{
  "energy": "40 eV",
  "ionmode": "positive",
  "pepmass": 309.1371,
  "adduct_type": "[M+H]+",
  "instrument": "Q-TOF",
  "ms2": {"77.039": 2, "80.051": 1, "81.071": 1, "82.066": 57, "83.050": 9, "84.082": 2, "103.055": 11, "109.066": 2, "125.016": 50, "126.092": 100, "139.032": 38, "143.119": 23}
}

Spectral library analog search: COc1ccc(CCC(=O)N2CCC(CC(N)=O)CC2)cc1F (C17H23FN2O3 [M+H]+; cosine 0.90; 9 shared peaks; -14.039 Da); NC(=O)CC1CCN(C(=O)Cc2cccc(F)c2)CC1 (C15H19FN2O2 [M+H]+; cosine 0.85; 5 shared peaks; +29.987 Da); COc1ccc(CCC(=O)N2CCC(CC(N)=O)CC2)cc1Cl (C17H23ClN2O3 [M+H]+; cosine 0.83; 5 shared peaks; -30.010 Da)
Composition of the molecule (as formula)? C16H21ClN2O2
Structure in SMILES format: NC(=O)CC1CCN(C(=O)CCc2ccc(Cl)cc2)CC1
